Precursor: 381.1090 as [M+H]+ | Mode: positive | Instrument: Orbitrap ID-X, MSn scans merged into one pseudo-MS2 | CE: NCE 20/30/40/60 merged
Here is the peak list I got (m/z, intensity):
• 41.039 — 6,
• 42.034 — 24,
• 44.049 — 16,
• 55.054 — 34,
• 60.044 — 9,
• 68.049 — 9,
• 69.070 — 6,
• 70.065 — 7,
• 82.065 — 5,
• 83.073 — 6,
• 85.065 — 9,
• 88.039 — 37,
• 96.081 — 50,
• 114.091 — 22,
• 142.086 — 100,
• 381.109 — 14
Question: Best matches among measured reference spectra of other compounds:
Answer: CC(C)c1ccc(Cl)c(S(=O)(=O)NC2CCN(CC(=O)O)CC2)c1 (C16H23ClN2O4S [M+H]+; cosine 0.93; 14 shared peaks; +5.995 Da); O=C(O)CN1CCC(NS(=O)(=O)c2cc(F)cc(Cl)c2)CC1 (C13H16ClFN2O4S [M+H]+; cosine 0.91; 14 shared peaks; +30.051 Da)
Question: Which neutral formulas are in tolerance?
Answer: C15H19F3N2O4S (-0.1 ppm), C26H14F2O (+1.2 ppm), C15H17ClF4N4O (-2.6 ppm), C18H18F2N2O3S (+2.9 ppm); 85 CHNOPSFCl formulas within 5 ppm
Question: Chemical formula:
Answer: C15H19F3N2O4S
Question: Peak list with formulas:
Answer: 142.086 C7H12NO2+; 96.081 C6H10N+; 88.039 C3H6NO2+; 55.054 C4H7+; 42.034 C2H4N+
Question: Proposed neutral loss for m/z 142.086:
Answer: C8H8F3NO2S
Question: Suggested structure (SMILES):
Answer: Cc1cc(C(F)(F)F)ccc1S(=O)(=O)NC1CCN(CC(=O)O)CC1
